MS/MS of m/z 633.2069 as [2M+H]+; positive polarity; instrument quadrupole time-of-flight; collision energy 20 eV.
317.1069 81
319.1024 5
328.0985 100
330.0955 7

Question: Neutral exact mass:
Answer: 316.0994
Question: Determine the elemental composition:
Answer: C15H16N4O2S
Question: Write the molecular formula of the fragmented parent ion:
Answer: C30H33N8O4S2+
